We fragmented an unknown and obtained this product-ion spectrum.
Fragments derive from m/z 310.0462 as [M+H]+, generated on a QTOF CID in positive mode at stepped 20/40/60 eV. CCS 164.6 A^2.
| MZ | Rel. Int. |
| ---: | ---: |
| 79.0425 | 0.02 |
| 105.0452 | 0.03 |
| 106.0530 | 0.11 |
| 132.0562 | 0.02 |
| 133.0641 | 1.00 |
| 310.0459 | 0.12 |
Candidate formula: C13H9F2N3O2S. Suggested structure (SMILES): O=S(=O)(Nc1cccc2[nH]cnc12)c1cc(F)cc(F)c1. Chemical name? N-(1H-1,3-benzodiazol-4-yl)-3,5-difluorobenzene-1-sulfonamide.
